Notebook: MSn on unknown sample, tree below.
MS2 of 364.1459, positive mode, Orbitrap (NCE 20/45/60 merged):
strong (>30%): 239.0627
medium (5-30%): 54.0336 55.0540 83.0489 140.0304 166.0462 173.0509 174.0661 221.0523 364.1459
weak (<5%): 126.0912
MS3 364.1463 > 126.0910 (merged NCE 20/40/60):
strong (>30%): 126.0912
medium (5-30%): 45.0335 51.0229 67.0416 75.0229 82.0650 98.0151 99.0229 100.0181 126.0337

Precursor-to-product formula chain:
C18H20F2N3O3+ -(C11H8F2N2O2)-> C7H12NO+
{"adduct": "[M+H]+", "formula": "C18H19F2N3O3", "smiles": "Cc1cn(-c2c(F)cccc2F)nc1C(=O)N1CCOCC12CCOC2"}
